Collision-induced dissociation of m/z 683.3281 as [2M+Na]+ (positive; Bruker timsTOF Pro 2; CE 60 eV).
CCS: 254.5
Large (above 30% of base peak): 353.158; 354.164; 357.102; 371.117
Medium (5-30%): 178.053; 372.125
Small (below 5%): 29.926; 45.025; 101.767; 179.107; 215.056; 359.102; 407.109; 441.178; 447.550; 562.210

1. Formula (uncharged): C17H22N4O3
2. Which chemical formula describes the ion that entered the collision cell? C34H44N8NaO6+
3. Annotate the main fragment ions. 353.158 C17H22N4NaO3+
4. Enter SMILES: CCn1nccc1C1OCCC1NC(=O)c1ccc(C)nc1OC
5. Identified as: N-[(2S,3S)-2-(1-ethyl-1H-pyrazol-5-yl)oxolan-3-yl]-2-methoxy-6-methylpyridine-3-carboxamide
